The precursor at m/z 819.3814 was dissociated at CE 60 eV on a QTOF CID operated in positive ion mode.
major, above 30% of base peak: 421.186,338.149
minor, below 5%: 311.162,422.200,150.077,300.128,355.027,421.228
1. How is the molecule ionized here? [2M+Na]+
2. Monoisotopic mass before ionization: 398.1954
3. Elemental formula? C21H26N4O4
4. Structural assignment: Cc1cc(C(=O)NC2CCN(C(=O)CC(C)NC(=O)c3ccccc3)CC2)no1
